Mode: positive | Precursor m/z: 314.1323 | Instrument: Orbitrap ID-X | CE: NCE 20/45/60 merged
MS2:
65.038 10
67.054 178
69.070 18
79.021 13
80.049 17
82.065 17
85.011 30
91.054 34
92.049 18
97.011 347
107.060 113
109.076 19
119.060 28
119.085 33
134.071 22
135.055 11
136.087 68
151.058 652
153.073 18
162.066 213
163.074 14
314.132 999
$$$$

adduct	[M+H]+
formula	C17H19N3OS
smiles	O=C(N1CCc2ncncc2C1)C1(c2cccs2)CCCC1
